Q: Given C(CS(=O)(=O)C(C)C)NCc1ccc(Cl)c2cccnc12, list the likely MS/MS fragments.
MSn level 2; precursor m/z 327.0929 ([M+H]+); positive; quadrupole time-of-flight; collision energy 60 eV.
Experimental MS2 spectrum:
Low abundance (<5%) at m/z 150.012.
Less abundant (5-30%) at m/z 140.050 [C10H6N+],114.047.
Abundant (>30%) at m/z 141.058 [C10H7N+],176.027 [C10H7ClN+].
Ion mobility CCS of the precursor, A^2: 168.7
